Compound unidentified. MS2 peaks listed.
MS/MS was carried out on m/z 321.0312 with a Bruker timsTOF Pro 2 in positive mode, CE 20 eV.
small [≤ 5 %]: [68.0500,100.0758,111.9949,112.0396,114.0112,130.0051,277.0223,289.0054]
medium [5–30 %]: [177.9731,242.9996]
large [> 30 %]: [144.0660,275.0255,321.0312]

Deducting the [M+H]+ adduct from the precursor gives 321.0312 - 1.0073 = 320.0239 Da.
At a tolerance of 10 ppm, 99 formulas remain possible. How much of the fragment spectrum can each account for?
C11H13ClN2O5S +1.7 ppm, 96%
C10H13N2O6PS +2.3 ppm, 90%
C8H15F2N2O3PS2 +3.0 ppm, 78%
The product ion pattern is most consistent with C11H13ClN2O5S (mass error +1.7 ppm, RDBE 6).
Sub-formulas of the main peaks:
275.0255 C10H12ClN2O3S+, loss of formic acid (or H2O + CO) (CH2O2)
242.9996 C9H8ClN2O2S+, loss of C2H6O3
177.9731 C5H5ClNO2S+, loss of C6H9NO3
144.0660 C6H10NO3+, loss of C5H4ClNO2S
It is (2S,4R)-1-[(5-chloropyridin-3-yl)sulfonyl]-4-methoxypyrrolidine-2-carboxylic acid, C11H13ClN2O5S; SMILES string COC1CC(C(=O)O)N(S(=O)(=O)c2cncc(Cl)c2)C1.
